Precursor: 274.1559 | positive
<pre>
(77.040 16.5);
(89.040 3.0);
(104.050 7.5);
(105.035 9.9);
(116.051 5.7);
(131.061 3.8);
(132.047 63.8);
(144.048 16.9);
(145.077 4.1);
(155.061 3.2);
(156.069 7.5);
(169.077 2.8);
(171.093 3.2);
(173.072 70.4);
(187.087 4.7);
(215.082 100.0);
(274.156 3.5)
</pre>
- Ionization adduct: [M+H]+
- Candidate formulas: C8H19N9S (+0.8 ppm), C15H19N3O2 (+3.3 ppm), C10H20ClN7 (+6.4 ppm), C10H17F2N7 (-10.0 ppm); 14 CHNOPSFCl formulas within 10 ppm
- From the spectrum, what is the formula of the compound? C15H19N3O2
- Substructures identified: amide, aniline nitrogen, benzene ring
- Resolved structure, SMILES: N(Cc1cc(C)on1)c1ccccc1C(=O)NC(C)C
- Which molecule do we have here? 2-{[(5-methyl-1,2-oxazol-3-yl)methyl]amino}-N-(propan-2-yl)benzamide
- Instrument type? Bruker timsTOF Pro 2
- CE: stepped 20/40/60 eV
- CCS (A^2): 166.1
